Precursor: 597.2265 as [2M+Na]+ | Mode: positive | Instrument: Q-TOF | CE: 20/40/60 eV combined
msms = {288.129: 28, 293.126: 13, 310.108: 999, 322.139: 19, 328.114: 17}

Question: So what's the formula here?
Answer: C14H14FN5O
